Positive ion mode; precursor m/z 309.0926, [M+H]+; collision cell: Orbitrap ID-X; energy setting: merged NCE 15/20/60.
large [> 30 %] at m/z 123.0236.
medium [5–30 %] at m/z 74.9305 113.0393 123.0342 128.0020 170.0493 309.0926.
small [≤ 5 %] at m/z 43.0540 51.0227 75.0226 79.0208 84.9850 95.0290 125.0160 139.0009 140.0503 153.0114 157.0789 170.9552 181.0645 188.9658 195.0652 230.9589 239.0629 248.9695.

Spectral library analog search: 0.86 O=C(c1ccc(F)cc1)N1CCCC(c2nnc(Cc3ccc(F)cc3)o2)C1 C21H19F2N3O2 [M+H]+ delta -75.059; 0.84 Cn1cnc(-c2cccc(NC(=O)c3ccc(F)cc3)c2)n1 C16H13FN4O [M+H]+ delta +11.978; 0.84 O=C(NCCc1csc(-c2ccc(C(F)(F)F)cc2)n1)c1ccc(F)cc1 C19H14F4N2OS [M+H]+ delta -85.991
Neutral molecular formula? C12H13FN6OS
Identify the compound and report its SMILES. CCCn1nnc(NC(=S)NC(=O)c2ccc(F)cc2)n1
Known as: 4-fluoro-N-[(2-propyl-2H-tetrazol-5-yl)carbamothioyl]benzamide
